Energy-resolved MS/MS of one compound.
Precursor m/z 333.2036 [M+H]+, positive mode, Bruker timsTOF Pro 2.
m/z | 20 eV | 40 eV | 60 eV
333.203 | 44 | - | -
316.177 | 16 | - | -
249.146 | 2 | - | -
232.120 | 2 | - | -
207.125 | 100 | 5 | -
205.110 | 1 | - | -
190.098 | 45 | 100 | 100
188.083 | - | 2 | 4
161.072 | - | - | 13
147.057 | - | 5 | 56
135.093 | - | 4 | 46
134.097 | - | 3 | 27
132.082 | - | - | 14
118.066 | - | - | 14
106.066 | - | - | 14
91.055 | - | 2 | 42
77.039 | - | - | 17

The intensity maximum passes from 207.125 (C10H15N4O+) at low energy to 190.098 (C10H12N3O+) at high energy.
- Give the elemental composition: C16H24N6O2
- Assigned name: 3-{1-[(5-butyl-1,2,4-oxadiazol-3-yl)methyl]piperidin-3-yl}-1H-pyrazole-5-carboxamide
- 2D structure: CCCCc1nc(CN2CCCC(c3cc(C(N)=O)[nH]n3)C2)no1
